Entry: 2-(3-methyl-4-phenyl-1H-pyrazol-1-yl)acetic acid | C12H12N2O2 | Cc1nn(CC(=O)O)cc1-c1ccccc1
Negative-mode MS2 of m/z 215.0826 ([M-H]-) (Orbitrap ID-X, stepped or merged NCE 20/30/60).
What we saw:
93.0453:6 101.0392:79 118.0657:31 128.0500:7 130.0656:10 148.0761:6 156.0685:100 157.0764:6 171.0920:75 215.0817:21
